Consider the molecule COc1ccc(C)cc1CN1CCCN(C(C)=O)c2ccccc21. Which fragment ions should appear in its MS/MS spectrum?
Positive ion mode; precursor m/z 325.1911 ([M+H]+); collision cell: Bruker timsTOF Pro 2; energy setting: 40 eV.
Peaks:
* [77.0394, 0.06] C6H5+
* [79.0550, 0.09] C6H7+
* [103.0549, 0.06] C8H7+
* [105.0705, 1.00] C8H9+
* [107.0861, 0.08] C8H11+
* [135.0809, 0.56] C9H11O+
* [255.1500, 0.05] C16H19N2O+
CCS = 174.7
